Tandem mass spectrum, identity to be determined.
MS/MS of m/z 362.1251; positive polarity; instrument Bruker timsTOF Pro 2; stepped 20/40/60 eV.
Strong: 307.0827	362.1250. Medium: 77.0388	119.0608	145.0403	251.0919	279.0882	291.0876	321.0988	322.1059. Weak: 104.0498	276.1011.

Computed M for [M+H]+: 362.1251 - 1.0073 = 361.1178
Q: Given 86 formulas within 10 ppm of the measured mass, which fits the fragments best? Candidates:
C19H15N5O3 +0.9 ppm, 100%
C11H19N7O5S +2.7 ppm, 100%
C14H16ClN9O +3.3 ppm, 100%
C17H20N3O4P -3.7 ppm, 100%
C13H16N9O2P +3.8 ppm, 100%
Parsimony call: C19H15N5O3 (+0.9 ppm, RDBE 15) beats C11H19N7O5S, which covers the fragments equally but needs more heteroatom kinds.
Consistent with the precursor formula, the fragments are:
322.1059 C17H14N4O3+, loss of C2H2N
321.0988 C17H13N4O3+, loss of C2H3N
307.0827 C16H11N4O3+, loss of C3H5N
291.0876 C16H11N4O2+, loss of C3H5NO
279.0882 C15H11N4O2+, loss of C4H5NO
These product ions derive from COc1cc2c(cc1OC)n(CC#N)c(=O)n1nc(-c3ccccc3)nc21, molecular formula C19H15N5O3.
